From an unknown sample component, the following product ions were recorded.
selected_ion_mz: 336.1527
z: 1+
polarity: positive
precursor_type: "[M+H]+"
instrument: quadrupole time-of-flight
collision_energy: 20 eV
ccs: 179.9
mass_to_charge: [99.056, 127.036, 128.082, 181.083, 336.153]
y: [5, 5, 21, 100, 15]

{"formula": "C17H19F2N3O2", "name": "1-(3,5-difluorophenyl)-N-[(5-ethyl-1,3,4-oxadiazol-2-yl)methyl]cyclopentane-1-carboxamide", "smiles": "CCc1nnc(CNC(=O)C2(c3cc(F)cc(F)c3)CCCC2)o1"}
